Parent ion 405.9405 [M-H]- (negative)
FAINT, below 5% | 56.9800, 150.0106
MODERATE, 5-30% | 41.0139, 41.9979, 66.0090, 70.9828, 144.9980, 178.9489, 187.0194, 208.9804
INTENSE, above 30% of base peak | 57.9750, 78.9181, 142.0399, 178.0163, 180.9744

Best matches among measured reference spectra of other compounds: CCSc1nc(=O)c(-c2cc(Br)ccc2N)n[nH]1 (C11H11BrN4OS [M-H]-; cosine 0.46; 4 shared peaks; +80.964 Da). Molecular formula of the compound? C16H11BrClN3OS. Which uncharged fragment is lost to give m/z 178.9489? C8H6ClN3OS. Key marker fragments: 78.9181 = bromide. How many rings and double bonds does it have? 12. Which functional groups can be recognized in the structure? ketone; thioether; benzene ring; aryl chloride; aryl bromide. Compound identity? 1-(4-bromophenyl)-2-{[3-(2-chlorophenyl)-1H-1,2,4-triazol-5-yl]sulfanyl}ethanone. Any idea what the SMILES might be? O=C(CSc1n[nH]c(-c2ccccc2Cl)n1)c1ccc(Br)cc1. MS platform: Orbitrap ID-X. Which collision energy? NCE 60.
